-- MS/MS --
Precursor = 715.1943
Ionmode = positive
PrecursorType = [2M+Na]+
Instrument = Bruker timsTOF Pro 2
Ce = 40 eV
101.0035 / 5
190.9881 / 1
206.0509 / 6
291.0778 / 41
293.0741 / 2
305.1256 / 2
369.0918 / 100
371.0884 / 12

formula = C14H22N2O4S2
smiles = COC(CS(=O)(=O)Nc1ccccc1N=S(C)(C)=O)C1CC1
name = 2-cyclopropyl-N-(2-{[dimethyl(oxo)-lambda6-sulfanylidene]amino}phenyl)-2-methoxyethane-1-sulfonamide
